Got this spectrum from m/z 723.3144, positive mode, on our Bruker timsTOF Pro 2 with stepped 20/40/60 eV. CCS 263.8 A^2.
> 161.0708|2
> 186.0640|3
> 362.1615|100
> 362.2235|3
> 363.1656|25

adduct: [2M+H]+
formula: C20H19N5O2
rdbe: 14
groups: amide; benzene ring; pyridine; pyrazole
smiles: Cc1c(C(=O)N2CCc3c(cccc3C(N)=O)C2)cnn1-c1ccncc1
